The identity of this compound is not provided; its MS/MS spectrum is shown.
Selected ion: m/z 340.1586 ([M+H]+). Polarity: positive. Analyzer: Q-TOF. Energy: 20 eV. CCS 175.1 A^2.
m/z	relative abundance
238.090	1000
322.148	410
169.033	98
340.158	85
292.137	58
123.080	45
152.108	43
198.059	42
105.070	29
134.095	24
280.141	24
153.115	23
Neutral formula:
C17H25NO4S
Library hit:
3-[1-(3-ethylbenzenesulfonyl)pyrrolidin-2-yl]oxan-4-ol
Identify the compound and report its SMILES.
CCc1cccc(S(=O)(=O)N2CCCC2C2COCCC2O)c1
